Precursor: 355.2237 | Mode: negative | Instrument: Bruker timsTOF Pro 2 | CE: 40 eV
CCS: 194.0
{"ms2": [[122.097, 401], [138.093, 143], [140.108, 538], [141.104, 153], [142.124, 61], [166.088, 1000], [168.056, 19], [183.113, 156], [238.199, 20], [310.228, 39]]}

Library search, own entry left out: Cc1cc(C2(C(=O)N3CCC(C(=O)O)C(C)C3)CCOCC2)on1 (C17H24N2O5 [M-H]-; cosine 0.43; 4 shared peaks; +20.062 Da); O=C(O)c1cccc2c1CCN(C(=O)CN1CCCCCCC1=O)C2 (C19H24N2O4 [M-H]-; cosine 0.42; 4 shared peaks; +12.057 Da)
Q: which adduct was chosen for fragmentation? [M+HCOO]-
So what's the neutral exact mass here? 310.2256
Which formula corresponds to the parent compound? C17H30N2O3
Suggested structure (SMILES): CCCC1(CO)CCN(C(=O)C2(NC(C)=O)CCCCC2)C1
